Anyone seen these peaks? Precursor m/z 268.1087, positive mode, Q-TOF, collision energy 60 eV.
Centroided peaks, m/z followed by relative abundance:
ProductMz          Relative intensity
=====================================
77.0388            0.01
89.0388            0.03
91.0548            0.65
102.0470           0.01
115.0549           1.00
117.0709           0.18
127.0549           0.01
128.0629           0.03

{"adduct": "[M+H]+", "neutral_mass": "267.1008", "formula": "C15H13N3O2", "rdbe": "11", "smiles": "c1ccc(C2(c3nc(Cc4ccon4)no3)CC2)cc1"}
